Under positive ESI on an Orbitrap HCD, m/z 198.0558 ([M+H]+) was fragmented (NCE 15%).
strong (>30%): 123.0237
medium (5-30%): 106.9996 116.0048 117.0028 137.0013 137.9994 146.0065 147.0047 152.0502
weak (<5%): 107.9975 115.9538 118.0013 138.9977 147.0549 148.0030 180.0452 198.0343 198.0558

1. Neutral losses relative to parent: H2O (water) to 180.0452; CH2O2 (formic acid (or H2O + CO)) to 152.0502; C2H5NO2 (glycine) to 123.0237
2. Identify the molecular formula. C9H8FNO3
3. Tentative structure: O=C(O)CNC(=O)c1ccccc1F
